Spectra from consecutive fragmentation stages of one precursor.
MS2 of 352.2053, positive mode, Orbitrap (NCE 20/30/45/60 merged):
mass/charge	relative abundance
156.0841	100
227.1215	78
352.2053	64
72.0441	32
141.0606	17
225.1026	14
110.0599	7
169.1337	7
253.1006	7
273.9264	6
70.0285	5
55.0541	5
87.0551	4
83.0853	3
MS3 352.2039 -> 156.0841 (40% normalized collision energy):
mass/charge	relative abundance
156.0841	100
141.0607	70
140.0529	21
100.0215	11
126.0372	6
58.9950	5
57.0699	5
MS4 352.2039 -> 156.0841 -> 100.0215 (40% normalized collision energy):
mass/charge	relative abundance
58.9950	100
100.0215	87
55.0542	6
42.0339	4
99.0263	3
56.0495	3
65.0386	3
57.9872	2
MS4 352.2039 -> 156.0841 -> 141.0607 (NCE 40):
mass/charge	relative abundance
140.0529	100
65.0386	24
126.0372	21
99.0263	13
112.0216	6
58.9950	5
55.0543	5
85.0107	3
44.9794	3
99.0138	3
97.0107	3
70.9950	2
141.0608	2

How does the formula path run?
C18H30N3O2S+ -(C10H16N2O2)-> C8H14NS+ -(C4H8)-> C4H6NS+
C18H30N3O2S+ -(C10H16N2O2)-> C8H14NS+ -(CH3)-> C7H11NS+
ADDUCT	[M+H]+
FORMULA	C18H29N3O2S
SMILES	CC(C)(C)c1csc(C2CN(C(=O)NC3CCCCC3)CCO2)n1
